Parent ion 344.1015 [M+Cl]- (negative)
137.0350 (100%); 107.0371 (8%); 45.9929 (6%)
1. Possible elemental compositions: C14H19N3O5 (-1.2 ppm), C9H19F4N3O4 (+3.0 ppm), C15H20FN3OS (+3.2 ppm), C14H22ClF2NO2 (+4.5 ppm); 13 CHNOPSFCl formulas within 5 ppm
2. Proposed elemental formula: C14H19N3O5
3. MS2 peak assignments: 137.0350 C6H5N2O2-, 45.9929 NO2-
4. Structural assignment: c1cccc(NC(=O)CCN2CC(O)CC2CO)c1[N+](=O)[O-]
5. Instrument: Orbitrap ID-X
6. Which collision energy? NCE 60%
